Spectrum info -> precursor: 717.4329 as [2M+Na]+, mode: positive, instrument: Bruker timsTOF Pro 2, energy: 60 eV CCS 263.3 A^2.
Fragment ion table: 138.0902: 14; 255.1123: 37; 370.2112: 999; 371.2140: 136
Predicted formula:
C19H29N3O3
Write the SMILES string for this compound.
COc1ccccc1N1CCC(NC(=O)N2CCCC(CO)C2)CC1
What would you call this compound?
3-(hydroxymethyl)-N-[1-(2-methoxyphenyl)piperidin-4-yl]piperidine-1-carboxamide
